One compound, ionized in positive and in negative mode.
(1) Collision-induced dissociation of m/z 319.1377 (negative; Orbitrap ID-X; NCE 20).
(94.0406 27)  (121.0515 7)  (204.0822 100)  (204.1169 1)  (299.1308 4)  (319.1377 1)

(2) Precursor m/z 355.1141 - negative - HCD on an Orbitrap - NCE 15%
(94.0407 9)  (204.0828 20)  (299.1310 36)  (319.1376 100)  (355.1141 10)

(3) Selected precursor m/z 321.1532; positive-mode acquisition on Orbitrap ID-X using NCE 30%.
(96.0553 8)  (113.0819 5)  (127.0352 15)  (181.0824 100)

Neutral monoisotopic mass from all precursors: 320.1450 from 319.1377 as [M-H]-; 320.1447 from 355.1141 as [M+Cl]-; 320.1459 from 321.1532 as [M+H]+.
Q: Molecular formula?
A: C16H18F2N4O
Q: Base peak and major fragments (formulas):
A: from the [M-H]- precursor, 299.1308 C16H16FN4O-; 121.0515 C5H5N4-; 94.0406 C4H4N3-
Q: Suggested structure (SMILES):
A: CC(NC(=O)C1(c2ccc(F)cc2F)CCCC1)c1ncn[nH]1
